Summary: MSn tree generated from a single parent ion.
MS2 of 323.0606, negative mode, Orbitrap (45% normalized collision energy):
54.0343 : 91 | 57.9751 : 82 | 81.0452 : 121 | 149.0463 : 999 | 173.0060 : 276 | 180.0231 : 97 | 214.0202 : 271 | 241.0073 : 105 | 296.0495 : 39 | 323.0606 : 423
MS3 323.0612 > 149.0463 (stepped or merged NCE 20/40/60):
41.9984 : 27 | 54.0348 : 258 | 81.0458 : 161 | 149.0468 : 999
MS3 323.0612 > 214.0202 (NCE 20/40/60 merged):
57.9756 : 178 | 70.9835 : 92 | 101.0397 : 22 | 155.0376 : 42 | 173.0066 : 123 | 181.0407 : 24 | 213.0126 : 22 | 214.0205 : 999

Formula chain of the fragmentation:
C16H11N4O2S- -(C5H5N2O)-> C11H6N2OS-
State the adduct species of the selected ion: [M-H]-
So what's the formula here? C16H12N4O2S
Candidate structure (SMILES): Cn1nccc1C(=O)Nc1nc(-c2cc3ccccc3o2)cs1
